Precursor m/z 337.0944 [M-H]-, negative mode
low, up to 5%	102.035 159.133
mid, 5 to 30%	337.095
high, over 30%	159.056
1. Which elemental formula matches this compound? C17H14N4O4
2. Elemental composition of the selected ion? C17H13N4O4-
3. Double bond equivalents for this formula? 13
4. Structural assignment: Cc1c(NC(=O)Cc2n[nH]c(=O)c3ccccc23)cccc1[N+](=O)[O-]
5. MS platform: Bruker timsTOF Pro 2
6. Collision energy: 20 eV
7. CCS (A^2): 178.3
